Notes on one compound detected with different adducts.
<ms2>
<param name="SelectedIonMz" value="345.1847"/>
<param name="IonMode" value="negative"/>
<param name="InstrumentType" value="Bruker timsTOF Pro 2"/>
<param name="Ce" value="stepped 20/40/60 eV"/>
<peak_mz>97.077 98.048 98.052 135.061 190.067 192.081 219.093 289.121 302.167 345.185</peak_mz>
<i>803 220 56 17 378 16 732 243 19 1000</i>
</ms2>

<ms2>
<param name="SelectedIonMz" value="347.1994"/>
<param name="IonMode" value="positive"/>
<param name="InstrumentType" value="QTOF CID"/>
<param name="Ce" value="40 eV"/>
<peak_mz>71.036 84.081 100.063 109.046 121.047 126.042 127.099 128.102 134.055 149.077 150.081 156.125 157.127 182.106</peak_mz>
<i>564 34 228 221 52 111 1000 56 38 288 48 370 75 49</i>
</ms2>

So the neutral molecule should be 346.1920 from 345.1847 as [M-H]-; 346.1921 from 347.1994 as [M+H]+.
Q: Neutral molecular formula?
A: C17H23FN6O
Q: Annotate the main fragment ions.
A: from the [M+H]+ precursor, 156.125 C6H14N5+, 149.077 C10H10F+, 127.099 C5H11N4+, 100.063 C2H6N5+, 71.036 CH3N4+
Q: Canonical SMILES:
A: CCCCn1nnnc1CNC(=O)NCC1(c2cccc(F)c2)CC1
